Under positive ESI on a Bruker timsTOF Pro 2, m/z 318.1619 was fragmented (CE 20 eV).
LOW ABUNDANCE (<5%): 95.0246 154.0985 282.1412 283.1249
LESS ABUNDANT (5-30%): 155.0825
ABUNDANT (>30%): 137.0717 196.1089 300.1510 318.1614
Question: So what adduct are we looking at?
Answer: [M+H]+
Question: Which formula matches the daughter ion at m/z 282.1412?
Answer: C17H17FN3+
Question: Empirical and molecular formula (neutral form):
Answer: C17H20FN3O2
Question: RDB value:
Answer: 9
Question: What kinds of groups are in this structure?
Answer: amide; alcohol; benzene ring; pyrrolidine; imidazole; aryl fluoride
Question: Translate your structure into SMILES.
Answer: CC(C)n1cnc(C(=O)N2CC(O)CC2c2cccc(F)c2)c1
